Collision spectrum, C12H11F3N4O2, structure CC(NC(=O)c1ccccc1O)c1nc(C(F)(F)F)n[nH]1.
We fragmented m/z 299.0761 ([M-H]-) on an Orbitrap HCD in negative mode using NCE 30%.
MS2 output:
- above 30% of base peak: 162.0279,136.0399
- 5-30%: 299.0758,179.0545
- below 5%: 134.0276,118.0293,98.0606
